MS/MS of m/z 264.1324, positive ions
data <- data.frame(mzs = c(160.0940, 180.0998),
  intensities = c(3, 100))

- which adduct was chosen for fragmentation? [M+H]+
- Possible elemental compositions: C11H16F3N3O (+2.2 ppm), C9H13N9O (+3.1 ppm), C11H19F2N3S (-6.3 ppm); 11 CHNOPSFCl formulas within 10 ppm
- What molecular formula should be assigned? C11H16F3N3O
- Substructures: tertiary amine, pyrrolidine, trifluoromethyl
- Deduced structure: Cc1noc(CN2CCC(C(F)(F)F)C2(C)C)n1
- Instrument: Bruker timsTOF Pro 2
- Energy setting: 20 eV
- CCS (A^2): 153.0
